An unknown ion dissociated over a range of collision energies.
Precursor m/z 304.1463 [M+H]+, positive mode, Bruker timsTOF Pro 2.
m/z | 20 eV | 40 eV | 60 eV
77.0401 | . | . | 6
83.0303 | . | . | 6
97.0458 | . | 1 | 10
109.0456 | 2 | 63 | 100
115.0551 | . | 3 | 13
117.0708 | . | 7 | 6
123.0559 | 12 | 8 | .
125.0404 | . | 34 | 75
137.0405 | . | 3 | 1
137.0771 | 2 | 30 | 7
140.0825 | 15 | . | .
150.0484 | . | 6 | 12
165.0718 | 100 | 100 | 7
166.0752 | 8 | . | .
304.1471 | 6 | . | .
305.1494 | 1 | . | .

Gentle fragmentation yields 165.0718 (C10H10FO+) as the main ion, while stronger fragmentation makes 109.0456 (C7H6F+) the main ion.
1. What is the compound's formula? C16H18FN3O2
2. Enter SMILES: O1CCCC(NC(=O)CCn2cccn2)c2ccc(F)cc21
